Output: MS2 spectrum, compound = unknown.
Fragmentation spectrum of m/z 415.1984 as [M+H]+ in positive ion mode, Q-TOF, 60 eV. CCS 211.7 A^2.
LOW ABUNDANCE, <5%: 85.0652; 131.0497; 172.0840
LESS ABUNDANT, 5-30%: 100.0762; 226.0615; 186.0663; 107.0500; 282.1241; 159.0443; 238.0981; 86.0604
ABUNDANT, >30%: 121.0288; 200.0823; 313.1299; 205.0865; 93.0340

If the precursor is [M+H]+, then M = 415.1984 - 1.0073 = 414.1911 Da.
118 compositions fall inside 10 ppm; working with C21H26N4O5 (+1.9 ppm; RDBE 11).
Fragment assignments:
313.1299 C16H17N4O3+, loss of C5H10O2
226.0615 C12H8N3O2+, loss of C9H19NO3
205.0865 C12H13O3+, loss of C9H14N4O2
200.0823 C11H10N3O+, loss of C10H17NO4
121.0288 C7H5O2+, loss of C14H22N4O3
100.0762 C5H10NO+, loss of C16H17N3O4; methylene-morpholinium
93.0340 C6H5O+, loss of C15H22N4O4
Confirmed: O=C(Nc1ccn(CC(=O)N2CCOCC2)n1)c1cccc(OCC2CCCO2)c1 (C21H26N4O5).
